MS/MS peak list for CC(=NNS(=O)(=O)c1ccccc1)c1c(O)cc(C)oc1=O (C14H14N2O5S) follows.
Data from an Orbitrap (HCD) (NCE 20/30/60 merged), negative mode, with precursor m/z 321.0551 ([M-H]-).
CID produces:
Masse 63.962 Int. 210 = O2S-
Masse 65.039 Int. 22 = C5H5-
Masse 81.034 Int. 99 = C5H5O-
Masse 83.013 Int. 52 = C4H3O2-
Masse 93.034 Int. 64 = C6H5O-
Masse 96.032 Int. 45
Masse 107.050 Int. 301
Masse 123.044 Int. 125
Masse 137.035 Int. 26 = C6H5N2O2-
Masse 141.001 Int. 1000 = C6H5O2S-
Masse 151.039 Int. 55 = C8H7O3-
Masse 179.045 Int. 389 = C8H7N2O3-
Masse 180.053 Int. 27 = C8H8N2O3-
Masse 237.033 Int. 46
Masse 321.054 Int. 279 = C14H13N2O5S-
